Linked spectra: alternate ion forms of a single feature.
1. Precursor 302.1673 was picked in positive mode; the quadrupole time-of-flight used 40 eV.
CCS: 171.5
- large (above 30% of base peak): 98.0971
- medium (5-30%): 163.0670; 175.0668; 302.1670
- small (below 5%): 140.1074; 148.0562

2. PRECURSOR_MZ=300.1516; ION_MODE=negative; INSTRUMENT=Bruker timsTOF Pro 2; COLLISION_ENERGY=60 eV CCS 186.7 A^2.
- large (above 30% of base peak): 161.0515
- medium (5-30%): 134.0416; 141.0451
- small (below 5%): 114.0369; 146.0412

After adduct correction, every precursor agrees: 301.1600 from 302.1673 as [M+H]+; 301.1589 from 300.1516 as [M-H]-.
Q: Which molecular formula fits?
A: C17H20FN3O
Q: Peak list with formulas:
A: from the [M-H]- precursor, 161.0515 C9H6FN2-, 141.0451 C9H5N2-
Q: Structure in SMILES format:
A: CC(=O)N1CCC(CNc2ccnc3c(F)cccc23)CC1
